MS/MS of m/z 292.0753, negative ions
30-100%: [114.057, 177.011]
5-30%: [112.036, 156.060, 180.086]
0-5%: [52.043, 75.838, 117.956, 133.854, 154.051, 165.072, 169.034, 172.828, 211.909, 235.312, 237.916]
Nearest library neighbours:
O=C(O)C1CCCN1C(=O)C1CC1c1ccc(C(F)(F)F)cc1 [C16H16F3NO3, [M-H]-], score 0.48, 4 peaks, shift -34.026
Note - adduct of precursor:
[M-H]-
Possible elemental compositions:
C10H19ClF3NOS (-0.8 ppm), C15H16ClNO3 (+2.4 ppm), C18H12FNO2 (-9.0 ppm); 43 CHNOPSFCl formulas within 10 ppm
So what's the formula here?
C15H16ClNO3
Translate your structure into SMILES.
O=C(O)C1CCCN1C(=O)C1CC1c1ccccc1Cl
Proposed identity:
1-[2-(2-chlorophenyl)cyclopropanecarbonyl]pyrrolidine-2-carboxylic acid
MS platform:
Bruker timsTOF Pro 2
Energy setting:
40 eV
Collision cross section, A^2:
171.4
